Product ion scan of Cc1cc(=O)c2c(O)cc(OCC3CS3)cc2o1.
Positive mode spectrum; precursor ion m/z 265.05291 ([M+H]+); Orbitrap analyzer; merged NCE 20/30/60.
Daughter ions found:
+++ > 30 %: 44.97930 [CHS+], 73.01043 [C3H5S+], 265.05361 [C13H13O4S+] | ++ 5–30 %: 223.00648 | + ≤ 5 %: 193.04980 [C10H9O4+], 205.04993 [C11H9O4+], 231.06580 [C13H11O4+]
